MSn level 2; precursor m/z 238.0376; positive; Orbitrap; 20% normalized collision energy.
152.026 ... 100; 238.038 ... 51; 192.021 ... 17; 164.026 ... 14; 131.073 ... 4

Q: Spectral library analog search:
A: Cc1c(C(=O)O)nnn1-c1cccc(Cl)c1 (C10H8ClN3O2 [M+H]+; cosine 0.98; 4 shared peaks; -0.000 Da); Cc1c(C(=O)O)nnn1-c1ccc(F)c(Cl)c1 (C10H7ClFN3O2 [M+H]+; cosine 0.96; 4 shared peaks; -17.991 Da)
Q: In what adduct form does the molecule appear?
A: [M+H]+
Q: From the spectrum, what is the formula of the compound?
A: C10H8ClN3O2
Q: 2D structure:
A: Cc1c(C(=O)O)nnn1-c1ccccc1Cl
